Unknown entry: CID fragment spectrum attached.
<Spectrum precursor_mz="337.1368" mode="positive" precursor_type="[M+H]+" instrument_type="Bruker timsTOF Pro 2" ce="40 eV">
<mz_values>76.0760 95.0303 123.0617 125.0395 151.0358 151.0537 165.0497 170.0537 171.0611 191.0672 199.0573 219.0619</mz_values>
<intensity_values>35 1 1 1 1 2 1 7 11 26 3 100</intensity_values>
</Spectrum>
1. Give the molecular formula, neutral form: C17H18F2N2O3
2. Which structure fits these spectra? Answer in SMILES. CC(CO)NC(=O)NCc1ccc(Oc2ccccc2F)c(F)c1
3. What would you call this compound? 1-{[3-fluoro-4-(2-fluorophenoxy)phenyl]methyl}-3-(1-hydroxypropan-2-yl)urea
